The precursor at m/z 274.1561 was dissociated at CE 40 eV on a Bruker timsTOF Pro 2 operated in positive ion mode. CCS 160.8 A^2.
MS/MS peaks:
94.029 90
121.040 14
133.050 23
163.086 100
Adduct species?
[M+H-H2O]+
Assigned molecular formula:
C15H21N3O3
What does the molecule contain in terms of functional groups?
amide, pyridine, piperidine
Which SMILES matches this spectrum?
CCCC(=O)N1CCCCC1C(=O)Nc1ncccc1O
